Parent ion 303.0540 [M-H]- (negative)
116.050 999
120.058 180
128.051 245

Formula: C15H13ClN2O3
Groups: carboxylic acid, amide, benzene ring, pyridine, aryl chloride
Smiles: O=C(NC(Cc1ccccc1)C(=O)O)c1cc(Cl)ccn1
Instrument: Bruker timsTOF Pro 2
Collision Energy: 60 eV
Ccs: 183.7
